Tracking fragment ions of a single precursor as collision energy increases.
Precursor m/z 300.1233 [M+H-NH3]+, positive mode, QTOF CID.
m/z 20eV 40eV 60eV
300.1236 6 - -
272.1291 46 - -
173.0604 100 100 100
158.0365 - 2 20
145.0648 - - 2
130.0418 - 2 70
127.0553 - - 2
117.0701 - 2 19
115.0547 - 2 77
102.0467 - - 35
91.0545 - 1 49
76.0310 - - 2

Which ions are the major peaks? 272.1291 C16H18NO3+; 173.0604 C11H9O2+; 158.0365 C10H6O2+; 130.0418 C9H6O+; 117.0701 C9H9+; 115.0547 C9H7+; 102.0467 C8H6+; 91.0545 C7H7+. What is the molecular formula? C17H20N2O4. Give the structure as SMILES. CCc1ccc2occ(C(=O)N3CCOC(C)C3C(N)=O)c2c1. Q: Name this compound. (2R,3S)-4-(5-ethyl-1-benzofuran-3-carbonyl)-2-methylmorpholine-3-carboxamide.
